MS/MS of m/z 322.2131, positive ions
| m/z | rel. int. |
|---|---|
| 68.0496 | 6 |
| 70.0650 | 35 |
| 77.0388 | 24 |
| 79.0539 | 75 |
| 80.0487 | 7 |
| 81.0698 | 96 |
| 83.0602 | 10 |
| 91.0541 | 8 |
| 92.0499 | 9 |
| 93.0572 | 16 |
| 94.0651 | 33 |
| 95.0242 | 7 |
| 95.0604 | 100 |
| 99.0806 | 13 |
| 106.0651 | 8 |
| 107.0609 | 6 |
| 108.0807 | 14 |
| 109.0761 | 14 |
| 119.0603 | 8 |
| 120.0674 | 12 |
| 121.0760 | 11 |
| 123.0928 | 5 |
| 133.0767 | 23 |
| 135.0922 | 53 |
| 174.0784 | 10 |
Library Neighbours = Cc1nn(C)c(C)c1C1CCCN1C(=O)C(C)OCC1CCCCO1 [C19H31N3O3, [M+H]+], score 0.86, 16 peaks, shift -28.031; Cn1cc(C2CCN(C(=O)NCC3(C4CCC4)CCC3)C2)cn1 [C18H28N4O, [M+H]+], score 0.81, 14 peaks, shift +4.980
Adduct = [M+H]+
Candidate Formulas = C17H27N3O3 (+1.8 ppm), C16H32ClNO3 (-3.9 ppm), C15H24FN7 (-5.9 ppm); 15 CHNOPSFCl formulas within 10 ppm
Formula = C17H27N3O3
Precursor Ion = C17H28N3O3+
Smiles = CC(OCC1CCCCO1)C(=O)N1CCCC1c1cnn(C)c1
Instrument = Bruker timsTOF Pro 2
Collision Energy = 60 eV
Ccs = 178.3
